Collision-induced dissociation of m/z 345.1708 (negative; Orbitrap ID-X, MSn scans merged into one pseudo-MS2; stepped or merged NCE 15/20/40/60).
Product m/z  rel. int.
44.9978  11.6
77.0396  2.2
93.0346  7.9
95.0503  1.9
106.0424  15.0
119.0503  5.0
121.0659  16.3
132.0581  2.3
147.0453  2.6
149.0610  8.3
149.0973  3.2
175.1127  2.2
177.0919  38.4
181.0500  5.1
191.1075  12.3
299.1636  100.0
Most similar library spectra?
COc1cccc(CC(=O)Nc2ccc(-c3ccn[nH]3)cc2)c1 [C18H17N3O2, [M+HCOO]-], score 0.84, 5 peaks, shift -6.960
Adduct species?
[M+HCOO]-
Suggest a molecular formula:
C19H24O3
Key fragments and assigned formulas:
191.1075 C12H15O2-; 177.0919 C11H13O2-; 149.0973 C10H13O-; 149.0610 C9H9O2-; 121.0659 C8H9O-; 119.0503 C8H7O-; 106.0424 C7H6O-; 93.0346 C6H5O-
Structural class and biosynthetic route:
Shikimates and Phenylpropanoids > Diarylheptanoids
Structure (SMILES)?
Oc1ccc(CCCCC(O)CCc2ccc(O)cc2)cc1
What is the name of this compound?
(+)-Centrolobol
Occurs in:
Parthenocissus tricuspidata, Acer maximowiczianum, Centrolobium tomentosum and others
